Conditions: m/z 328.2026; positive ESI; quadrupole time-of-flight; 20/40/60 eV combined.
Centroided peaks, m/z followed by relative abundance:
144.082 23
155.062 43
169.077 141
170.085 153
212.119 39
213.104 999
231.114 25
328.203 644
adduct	[M+H]+
formula	C19H25N3O2
smiles	Cc1cc(C)cc(-n2nc(C(=O)NCC3CCCOC3)cc2C)c1
